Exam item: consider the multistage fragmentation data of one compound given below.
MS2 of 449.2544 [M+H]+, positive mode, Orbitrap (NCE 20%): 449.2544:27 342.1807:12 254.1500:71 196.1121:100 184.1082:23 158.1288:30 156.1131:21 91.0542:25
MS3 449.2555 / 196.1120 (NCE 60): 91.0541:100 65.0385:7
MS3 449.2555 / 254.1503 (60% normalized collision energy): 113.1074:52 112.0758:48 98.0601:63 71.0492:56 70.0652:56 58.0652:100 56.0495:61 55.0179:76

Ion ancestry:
C26H33N4O3+, minus C12H19N3O3 gives C14H14N+
C26H33N4O3+, minus C14H13N gives C12H20N3O3+
formula: C26H32N4O3
smiles: NC(=O)CN1CCCN(C(=O)C2CCC(=O)N(Cc3ccccc3)C2c2ccccc2)CC1
